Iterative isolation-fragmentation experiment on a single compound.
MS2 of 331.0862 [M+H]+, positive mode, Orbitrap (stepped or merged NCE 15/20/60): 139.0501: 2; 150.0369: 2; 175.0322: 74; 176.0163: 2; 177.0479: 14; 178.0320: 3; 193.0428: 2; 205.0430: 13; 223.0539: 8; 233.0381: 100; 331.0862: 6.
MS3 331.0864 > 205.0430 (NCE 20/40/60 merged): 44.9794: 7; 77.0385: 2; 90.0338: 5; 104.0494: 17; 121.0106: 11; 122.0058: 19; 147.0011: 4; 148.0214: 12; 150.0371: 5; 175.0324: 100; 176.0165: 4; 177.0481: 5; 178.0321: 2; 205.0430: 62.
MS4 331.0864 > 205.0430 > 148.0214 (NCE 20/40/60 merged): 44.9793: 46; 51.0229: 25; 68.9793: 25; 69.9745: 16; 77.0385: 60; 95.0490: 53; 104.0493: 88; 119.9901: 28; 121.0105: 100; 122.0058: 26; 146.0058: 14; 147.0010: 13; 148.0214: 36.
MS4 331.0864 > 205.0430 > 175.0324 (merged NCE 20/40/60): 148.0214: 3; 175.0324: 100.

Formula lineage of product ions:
C15H15N4O3S+ -(C5H6N2O2)-> C10H9N2OS+ -(C2H3NO)-> C8H6NS+
C15H15N4O3S+ -(C5H6N2O2)-> C10H9N2OS+ -(CH2O)-> C9H7N2S+
{"formula": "C15H14N4O3S", "smiles": "Cc1cc(NC(=O)Cn2cnc3sc4c(c3c2=O)CCC4)no1"}
